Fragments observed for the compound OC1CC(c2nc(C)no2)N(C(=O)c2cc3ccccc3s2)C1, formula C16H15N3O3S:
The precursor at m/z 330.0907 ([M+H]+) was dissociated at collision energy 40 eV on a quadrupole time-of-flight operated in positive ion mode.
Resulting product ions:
**s (above 30% of base peak)** 161.0064
**m (5-30%)** 133.0113, 163.0030
**w (below 5%)** 89.0390
